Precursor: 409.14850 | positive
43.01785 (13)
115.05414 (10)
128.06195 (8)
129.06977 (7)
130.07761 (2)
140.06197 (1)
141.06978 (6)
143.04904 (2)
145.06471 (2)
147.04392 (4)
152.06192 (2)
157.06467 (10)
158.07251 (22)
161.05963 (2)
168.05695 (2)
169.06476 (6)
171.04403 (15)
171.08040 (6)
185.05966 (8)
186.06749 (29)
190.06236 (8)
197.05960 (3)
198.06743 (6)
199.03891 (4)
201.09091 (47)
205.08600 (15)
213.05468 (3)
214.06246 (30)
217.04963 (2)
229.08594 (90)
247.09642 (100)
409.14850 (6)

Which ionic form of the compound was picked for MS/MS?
[M+H]+
Theoretical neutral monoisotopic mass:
408.1420
Neutral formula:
C20H24O9
Give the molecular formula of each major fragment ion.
247.09642 C14H15O4+; 229.08594 C14H13O3+; 214.06246 C13H10O3+; 205.08600 C12H13O3+; 201.09091 C13H13O2+; 186.06749 C12H10O2+; 171.04403 C11H7O2+; 158.07251 C11H10O+
Which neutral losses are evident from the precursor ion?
C6H10O5 (an anhydrohexose) to 247.09642; C6H12O6 (a hexose) to 229.08594
What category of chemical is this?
Organooxygen compounds
Predicted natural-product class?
Polyketides / Naphthalenes / Naphthalenes and derivatives
Substructures:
ketone; phenol; alcohol; methoxy; glycoside; benzene ring
Enter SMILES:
COc1cc(OC2OC(CO)C(O)C(O)C2O)cc2cc(C)c(C(C)=O)c(O)c12
Name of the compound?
Tinnevellin glucoside
Has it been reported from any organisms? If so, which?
Senna alexandrina
Instrument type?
Orbitrap ID-X, MSn scans merged into one pseudo-MS2
CE:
merged NCE 20/30/40/60
